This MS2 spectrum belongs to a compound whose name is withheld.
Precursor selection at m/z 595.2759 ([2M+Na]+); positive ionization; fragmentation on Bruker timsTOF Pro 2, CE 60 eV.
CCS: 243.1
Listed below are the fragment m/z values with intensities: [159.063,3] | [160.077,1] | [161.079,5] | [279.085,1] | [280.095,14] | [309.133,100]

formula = C15H18N4O2
smiles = CCOc1ccccc1C(=O)NCc1nncn1C1CC1
